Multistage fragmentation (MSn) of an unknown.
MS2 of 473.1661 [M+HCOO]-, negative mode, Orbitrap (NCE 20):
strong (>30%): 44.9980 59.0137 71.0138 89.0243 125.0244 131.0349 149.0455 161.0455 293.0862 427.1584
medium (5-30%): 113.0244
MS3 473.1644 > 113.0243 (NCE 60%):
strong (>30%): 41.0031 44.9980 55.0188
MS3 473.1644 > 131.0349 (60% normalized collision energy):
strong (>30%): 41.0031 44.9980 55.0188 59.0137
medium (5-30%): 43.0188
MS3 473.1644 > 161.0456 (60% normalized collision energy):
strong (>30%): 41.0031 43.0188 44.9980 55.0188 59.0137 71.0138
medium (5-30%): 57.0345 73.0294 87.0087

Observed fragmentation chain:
C21H29O12- -(C16H24O9)-> C5H5O3-
C21H29O12- -(C16H22O8)-> C5H7O4-
C21H29O12- -(C15H20O7)-> C6H9O5-
What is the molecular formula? C20H28O10. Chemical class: Lipids and lipid-like molecules > Fatty Acyls > Fatty acyl glycosides. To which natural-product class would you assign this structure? Shikimates and Phenylpropanoids > Phenylpropanoids (C6-C3) > Cinnamic acids and derivatives. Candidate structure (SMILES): C1(O)C(COC2OC(CO)C(O)C2O)OC(OCC=Cc2ccccc2)C(O)C1O. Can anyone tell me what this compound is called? Rosarin.
